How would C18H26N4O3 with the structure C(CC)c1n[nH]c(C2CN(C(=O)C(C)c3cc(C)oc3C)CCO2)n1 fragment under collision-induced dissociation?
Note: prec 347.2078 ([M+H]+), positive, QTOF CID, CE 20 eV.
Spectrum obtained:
# large
123.081 [C8H11O+] 151.076 [C9H11O2+] 197.140 [C9H17N4O+] 347.208 [C18H27N4O3+]
# medium
217.134
# small
194.118 [C11H16NO2+] 274.156 276.171 329.198 [C18H25N4O2+]
